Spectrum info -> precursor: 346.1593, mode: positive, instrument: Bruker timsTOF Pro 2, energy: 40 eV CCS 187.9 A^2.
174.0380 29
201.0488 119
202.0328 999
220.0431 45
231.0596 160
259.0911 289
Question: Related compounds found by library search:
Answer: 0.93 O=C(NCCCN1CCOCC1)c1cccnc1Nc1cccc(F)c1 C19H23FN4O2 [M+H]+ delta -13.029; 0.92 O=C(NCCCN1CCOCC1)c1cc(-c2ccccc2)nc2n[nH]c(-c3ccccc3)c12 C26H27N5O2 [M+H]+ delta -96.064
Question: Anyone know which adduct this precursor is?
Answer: [M+H]+
Question: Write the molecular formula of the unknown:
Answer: C18H23N3O2S
Question: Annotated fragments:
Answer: 259.0911 C14H15N2OS+; 231.0596 C12H11N2OS+; 202.0328 C11H8NOS+; 201.0488 C11H9N2S+
Question: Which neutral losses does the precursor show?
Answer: C4H9NO (morpholine) to 259.0911
Question: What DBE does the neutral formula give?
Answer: 9
Question: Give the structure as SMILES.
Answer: Cc1ccc(-c2nc(C(=O)NCCCN3CCOCC3)cs2)cc1
